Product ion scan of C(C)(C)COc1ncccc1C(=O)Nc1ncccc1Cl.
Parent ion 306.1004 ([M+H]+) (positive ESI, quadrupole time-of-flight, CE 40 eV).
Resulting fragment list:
94.0294 16 C5H4NO+
122.0243 100 C6H4NO2+
129.0218 12 C5H6ClN2+
